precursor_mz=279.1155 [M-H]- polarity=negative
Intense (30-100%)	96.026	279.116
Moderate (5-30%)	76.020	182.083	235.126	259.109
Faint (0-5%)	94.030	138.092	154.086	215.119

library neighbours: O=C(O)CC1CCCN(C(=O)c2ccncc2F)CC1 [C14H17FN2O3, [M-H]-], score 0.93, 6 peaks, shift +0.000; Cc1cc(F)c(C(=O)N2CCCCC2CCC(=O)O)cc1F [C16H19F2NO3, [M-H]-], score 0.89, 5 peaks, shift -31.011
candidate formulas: C14H17FN2O3 (+1.6 ppm), C12H19F3N2S (+2.4 ppm), C12H22FO4P (-4.3 ppm), C8H18FN6O2P (+5.3 ppm); 24 CHNOPSFCl formulas within 10 ppm
formula: C14H17FN2O3
fragments: 259.109 C14H15N2O3-, 235.126 C13H16FN2O-, 182.083 C9H12NO3-, 96.026 C5H3FN-
neutral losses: FH (hydrogen fluoride) to 259.109; CO2 (carbon dioxide) to 235.126
smiles: C(=O)(O)CCC1CCCCN1C(=O)c1ccncc1F
instrument: Bruker timsTOF Pro 2
collision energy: 20/40/60 eV combined
ccs: 163.4
